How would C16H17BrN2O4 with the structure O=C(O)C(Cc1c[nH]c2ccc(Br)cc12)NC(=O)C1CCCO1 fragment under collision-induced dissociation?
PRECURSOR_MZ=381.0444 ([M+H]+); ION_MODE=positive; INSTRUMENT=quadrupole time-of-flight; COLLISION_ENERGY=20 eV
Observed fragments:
above 30% of base peak: [335.040; 265.982; 283.008]
5-30%: [237.003; 381.045; 207.976; 363.034]
CCS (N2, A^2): 173.3
